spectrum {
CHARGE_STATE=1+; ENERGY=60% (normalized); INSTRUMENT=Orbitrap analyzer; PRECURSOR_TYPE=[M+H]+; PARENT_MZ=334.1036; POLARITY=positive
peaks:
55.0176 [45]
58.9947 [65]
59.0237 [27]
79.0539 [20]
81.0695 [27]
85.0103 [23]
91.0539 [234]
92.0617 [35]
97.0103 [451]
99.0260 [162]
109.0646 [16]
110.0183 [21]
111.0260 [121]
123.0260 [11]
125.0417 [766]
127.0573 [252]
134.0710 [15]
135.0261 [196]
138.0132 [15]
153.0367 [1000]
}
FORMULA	C16H19N3OS2
SMILES	CCc1c(C(=O)NNC(=S)NCc2ccccc2)csc1C
